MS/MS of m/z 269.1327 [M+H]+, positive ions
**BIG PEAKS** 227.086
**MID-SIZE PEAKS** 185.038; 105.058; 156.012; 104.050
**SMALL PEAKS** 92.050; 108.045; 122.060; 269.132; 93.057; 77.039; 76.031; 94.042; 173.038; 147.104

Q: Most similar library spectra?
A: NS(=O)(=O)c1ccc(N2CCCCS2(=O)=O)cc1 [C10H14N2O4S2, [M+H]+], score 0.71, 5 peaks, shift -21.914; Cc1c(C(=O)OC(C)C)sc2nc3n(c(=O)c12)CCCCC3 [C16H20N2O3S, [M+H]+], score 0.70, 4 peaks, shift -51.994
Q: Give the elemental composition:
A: C13H20N2O2S
Q: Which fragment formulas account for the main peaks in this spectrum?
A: 227.086 C10H15N2O2S+, 185.038 C7H9N2O2S+, 156.012 C6H6NO2S+, 105.058 C7H7N+, 104.050 C7H6N+, 92.050 C6H6N+
Q: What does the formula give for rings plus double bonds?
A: 5
Q: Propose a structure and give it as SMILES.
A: C=CCCNc1ccc(S(=O)(=O)NC(C)C)cc1
Q: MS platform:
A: Bruker timsTOF Pro 2
Q: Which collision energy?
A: stepped 20/40/60 eV
Q: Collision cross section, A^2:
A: 171.7
